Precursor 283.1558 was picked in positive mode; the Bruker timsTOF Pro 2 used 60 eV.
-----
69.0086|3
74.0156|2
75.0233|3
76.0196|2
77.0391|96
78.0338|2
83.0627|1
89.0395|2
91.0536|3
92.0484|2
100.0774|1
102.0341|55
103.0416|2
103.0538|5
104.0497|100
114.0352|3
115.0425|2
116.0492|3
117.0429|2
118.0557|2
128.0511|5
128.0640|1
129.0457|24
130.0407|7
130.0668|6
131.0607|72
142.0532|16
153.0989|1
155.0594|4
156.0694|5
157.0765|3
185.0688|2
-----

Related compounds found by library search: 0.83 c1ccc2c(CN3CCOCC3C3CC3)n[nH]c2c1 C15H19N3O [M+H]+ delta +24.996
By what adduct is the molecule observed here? [M+H]+
Molecular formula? C16H18N4O
Report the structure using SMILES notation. c1(C#N)ccccc1N1CC(c2nc(C(C)(C)C)no2)C1
Name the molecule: 2-[3-(3-tert-butyl-1,2,4-oxadiazol-5-yl)azetidin-1-yl]benzonitrile
